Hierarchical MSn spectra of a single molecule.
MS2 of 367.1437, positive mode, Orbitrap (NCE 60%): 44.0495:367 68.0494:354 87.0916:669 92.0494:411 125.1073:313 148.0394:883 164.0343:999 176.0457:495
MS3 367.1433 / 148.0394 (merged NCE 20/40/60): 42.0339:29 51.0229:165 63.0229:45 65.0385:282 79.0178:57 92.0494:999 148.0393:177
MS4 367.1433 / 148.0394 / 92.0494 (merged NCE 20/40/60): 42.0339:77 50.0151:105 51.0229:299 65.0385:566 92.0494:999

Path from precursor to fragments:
C16H23N4O4S+, minus C8H17N3O2S gives C8H6NO2+, minus C2O2 gives C6H6N+
Question: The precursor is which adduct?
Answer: [M+H]+
Question: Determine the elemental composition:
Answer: C16H22N4O4S
Question: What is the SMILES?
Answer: Cn1c(=O)oc2cc(S(=O)(=O)N3CCC(N4CCNCC4)C3)ccc21
